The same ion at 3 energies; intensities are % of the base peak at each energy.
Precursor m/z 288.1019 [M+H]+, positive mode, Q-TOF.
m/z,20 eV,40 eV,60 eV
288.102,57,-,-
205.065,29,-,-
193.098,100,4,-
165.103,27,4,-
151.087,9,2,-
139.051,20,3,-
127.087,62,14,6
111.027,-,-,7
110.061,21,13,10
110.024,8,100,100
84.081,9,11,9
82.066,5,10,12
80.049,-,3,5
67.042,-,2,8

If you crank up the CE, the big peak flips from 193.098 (C10H13N2O2+) to 110.024 (C5H4NO2+).
- Which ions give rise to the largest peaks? 205.065 C7H13N2O3S+; 193.098 C10H13N2O2+; 165.103 C9H13N2O+; 139.051 C6H7N2O2+; 127.087 C6H11N2O+; 110.061 C6H8NO+; 110.024 C5H4NO2+; 84.081 C5H10N+
- Which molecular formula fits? C11H17N3O4S
- 2D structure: Cc1cc(C(=O)N2CCCC(NS(C)(=O)=O)C2)no1
